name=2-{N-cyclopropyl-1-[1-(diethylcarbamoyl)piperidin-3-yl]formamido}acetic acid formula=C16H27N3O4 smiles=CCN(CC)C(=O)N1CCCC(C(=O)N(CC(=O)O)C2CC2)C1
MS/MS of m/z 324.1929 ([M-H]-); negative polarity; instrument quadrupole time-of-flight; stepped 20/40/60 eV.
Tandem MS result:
s [>30%]: 114.0565, 152.1082, 324.1934. m [5-30%]: 96.0464, 225.1592, 251.1038, 280.2033. w [<5%]: 112.0769.
